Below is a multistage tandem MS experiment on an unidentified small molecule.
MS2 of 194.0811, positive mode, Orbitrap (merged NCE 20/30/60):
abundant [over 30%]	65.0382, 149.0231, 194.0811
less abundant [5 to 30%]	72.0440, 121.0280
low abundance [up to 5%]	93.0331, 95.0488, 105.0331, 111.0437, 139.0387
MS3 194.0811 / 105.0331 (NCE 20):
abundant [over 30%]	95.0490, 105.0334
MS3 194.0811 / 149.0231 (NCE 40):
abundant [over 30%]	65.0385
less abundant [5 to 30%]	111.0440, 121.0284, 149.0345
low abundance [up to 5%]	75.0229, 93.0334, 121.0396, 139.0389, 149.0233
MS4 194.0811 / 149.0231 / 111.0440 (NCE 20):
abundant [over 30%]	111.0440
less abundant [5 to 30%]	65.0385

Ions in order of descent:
C10H12NO3+, minus C3H7NO2 gives C7H5O+
C10H12NO3+, minus C2H7N gives C8H5O3+
{"adduct": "[M+H]+", "formula": "C10H11NO3", "smiles": "CN(C)C(=O)c1ccc(C(=O)O)cc1"}
